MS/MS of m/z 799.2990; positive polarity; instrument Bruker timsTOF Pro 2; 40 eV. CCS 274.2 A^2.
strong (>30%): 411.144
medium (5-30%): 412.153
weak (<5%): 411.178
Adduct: [2M+Na]+
Formula: C22H20N4O3
Smiles: Cn1c(=O)oc2c(C(=O)Nc3cc(CC4CC4)nn3-c3ccccc3)cccc21
Name: N-[3-(cyclopropylmethyl)-1-phenyl-1H-pyrazol-5-yl]-3-methyl-2-oxo-2,3-dihydro-1,3-benzoxazole-7-carboxamide
